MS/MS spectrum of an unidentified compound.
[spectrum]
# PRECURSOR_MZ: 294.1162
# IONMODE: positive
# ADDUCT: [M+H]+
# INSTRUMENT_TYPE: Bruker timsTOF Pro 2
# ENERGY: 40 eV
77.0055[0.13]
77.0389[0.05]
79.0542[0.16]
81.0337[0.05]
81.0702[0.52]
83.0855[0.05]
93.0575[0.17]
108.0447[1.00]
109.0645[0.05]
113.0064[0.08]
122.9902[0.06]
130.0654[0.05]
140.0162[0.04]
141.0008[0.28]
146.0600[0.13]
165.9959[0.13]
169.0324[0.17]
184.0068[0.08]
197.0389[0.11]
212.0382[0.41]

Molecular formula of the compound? C15H19NO3S
Tentative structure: CCS(=O)(=O)c1ccc(NC(=O)C2CC=CCC2)cc1
